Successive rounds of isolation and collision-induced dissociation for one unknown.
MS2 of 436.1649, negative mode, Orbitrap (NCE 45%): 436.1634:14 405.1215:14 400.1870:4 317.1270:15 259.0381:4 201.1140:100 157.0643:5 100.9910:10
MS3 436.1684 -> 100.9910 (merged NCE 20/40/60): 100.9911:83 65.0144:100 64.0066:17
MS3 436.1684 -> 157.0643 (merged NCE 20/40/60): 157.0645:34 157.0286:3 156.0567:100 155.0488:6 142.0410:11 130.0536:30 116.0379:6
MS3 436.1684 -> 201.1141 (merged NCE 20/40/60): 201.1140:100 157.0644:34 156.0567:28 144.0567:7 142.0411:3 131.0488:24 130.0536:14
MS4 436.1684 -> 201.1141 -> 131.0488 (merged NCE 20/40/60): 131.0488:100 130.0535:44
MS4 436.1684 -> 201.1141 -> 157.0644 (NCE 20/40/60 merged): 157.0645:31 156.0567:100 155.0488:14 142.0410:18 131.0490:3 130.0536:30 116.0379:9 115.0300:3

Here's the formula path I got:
C22H23ClN7O- -(C11H10ClN3O)-> C11H13N4- -(C2H6N)-> C9H7N3-
Adduct: [M-H]-
Formula: C22H24ClN7O
Smiles: CNC(=O)c1ccccc1Nc1nc(Nc2ccc(N3CCNCC3)cc2)ncc1Cl
